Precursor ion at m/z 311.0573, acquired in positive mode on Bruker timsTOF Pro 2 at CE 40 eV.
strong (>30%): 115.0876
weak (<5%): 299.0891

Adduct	[M+Na]+
Formula	C12H14ClFN2O3
Smiles	CCNC(=O)NCCOC(=O)c1cccc(F)c1Cl
